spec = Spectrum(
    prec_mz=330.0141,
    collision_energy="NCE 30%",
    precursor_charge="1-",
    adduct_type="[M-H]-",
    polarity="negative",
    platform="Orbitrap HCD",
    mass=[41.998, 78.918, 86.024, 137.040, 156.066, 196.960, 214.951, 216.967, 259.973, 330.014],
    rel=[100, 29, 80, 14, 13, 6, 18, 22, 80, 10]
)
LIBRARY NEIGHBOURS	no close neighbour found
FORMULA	C13H15BrFNO3
FRAGMENTS	259.973 C9H8BrFNO2-; 216.967 C8H7BrFO-; 86.024 C3H4NO2-; 78.918 Br-; 41.998 CNO-
DIAGNOSTIC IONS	78.918 = bromide, 41.998 = cyanate
SMILES	CC(O)(C(=O)NC1CC(O)C1)c1ccc(F)c(Br)c1
